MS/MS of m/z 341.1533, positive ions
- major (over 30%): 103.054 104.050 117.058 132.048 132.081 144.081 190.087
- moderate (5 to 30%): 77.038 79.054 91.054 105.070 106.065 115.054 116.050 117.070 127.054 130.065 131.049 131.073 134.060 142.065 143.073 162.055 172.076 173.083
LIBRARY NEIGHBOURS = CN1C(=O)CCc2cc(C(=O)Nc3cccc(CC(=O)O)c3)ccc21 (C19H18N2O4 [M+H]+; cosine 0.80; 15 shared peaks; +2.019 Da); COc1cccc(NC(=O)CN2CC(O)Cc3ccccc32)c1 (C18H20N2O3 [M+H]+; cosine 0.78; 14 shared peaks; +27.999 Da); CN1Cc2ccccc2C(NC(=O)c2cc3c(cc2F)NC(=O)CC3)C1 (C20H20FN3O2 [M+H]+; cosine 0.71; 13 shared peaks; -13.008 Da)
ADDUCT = [M+H]+
FORMULA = C16H24N2O4S
DIAGNOSTIC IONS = 91.054 = benzyl/tropylium, 77.038 = phenyl
SMILES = CC(C)OCC(=O)N1CCCc2ccc(S(=O)(=O)N(C)C)cc21
NAME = N,N-dimethyl-1-[2-(propan-2-yloxy)acetyl]-1,2,3,4-tetrahydroquinoline-7-sulfonamide
INSTRUMENT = Bruker timsTOF Pro 2
COLLISION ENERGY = 60 eV
CCS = 181.6
